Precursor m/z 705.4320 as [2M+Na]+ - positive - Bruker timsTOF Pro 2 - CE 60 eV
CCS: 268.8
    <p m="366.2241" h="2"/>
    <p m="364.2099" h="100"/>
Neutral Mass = 341.2216
Formula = C19H27N5O
Fragments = 364.2099 C19H27N5NaO+
